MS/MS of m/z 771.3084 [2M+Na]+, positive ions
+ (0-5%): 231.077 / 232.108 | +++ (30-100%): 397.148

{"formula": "C18H22N4O5", "smiles": "Cc1cc(O)cc(=O)n1CC(=O)N1CCOC(C)C1c1nc(C2CC2)no1", "instrument": "Bruker timsTOF Pro 2", "collision_energy": "20/40/60 eV combined", "ccs": "267.6"}
